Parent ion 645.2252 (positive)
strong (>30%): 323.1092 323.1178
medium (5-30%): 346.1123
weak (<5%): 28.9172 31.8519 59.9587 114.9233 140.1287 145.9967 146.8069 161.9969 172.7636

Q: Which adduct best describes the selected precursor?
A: [2M+H]+
Q: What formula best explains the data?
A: C14H18N4O3S
Q: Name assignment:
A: 4-(1H-indole-7-carbonyl)-N-methylpiperazine-1-sulfonamide
Q: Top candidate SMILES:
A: CNS(=O)(=O)N1CCN(C(=O)c2cccc3cc[nH]c23)CC1
Q: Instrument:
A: Bruker timsTOF Pro 2
Q: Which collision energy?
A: 20 eV
Q: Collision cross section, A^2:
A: 229.2
